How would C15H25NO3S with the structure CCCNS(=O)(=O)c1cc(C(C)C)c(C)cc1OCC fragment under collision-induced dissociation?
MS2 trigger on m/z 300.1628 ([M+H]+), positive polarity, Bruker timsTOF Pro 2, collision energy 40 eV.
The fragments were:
- high (over 30%): 91.055 [C7H7+]	105.070 [C8H9+]	120.094 [C9H12+]	133.065 [C9H9O+]	135.081 [C9H11O+]	182.040 [C9H10O2S+]	197.064 [C10H13O2S+]
- mid (5 to 30%): 107.086 [C8H11+]	109.065	111.027	117.070 [C9H9+]	119.086 [C9H11+]	121.065	148.089 [C10H12O+]	149.096 [C10H13O+]	151.059 [C9H11S+]
Collision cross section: 172.4
